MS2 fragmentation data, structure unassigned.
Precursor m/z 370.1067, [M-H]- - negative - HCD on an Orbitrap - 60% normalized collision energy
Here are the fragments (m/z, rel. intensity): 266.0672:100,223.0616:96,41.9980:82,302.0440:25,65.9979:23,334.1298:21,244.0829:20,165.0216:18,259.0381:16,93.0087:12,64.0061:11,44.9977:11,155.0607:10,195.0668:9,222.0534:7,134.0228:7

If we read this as [M-H]-, the neutral should be 370.1067 + 1.0073 = 371.1140 Da.
The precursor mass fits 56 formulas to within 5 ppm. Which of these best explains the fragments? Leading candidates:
C16H14FN7O3 -0.6 ppm, 95%
C17H18N5O3P -2.0 ppm, 95%
C18H18ClN5O2 -2.5 ppm, 100%
C9H20ClFN9O2P -2.8 ppm, 98%
C18H18ClN5O2 accounts for the largest share of fragment intensity and is selected (-2.5 ppm, RDBE 12).
Assign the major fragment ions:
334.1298 C18H16N5O2-, loss of hydrogen chloride (ClH)
302.0440 C13H9ClN5O2-, loss of C5H8
266.0672 C13H8N5O2-, loss of C5H9Cl
244.0829 C11H10N5O2-, loss of C7H7Cl
41.9980 CNO-, loss of C17H17ClN4O; cyanate
The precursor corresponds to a C18H18ClN5O2 species with structure O=c1[nH]c2nc(NCc3ccccc3Cl)ncc2c(=O)n1C1CCCC1.
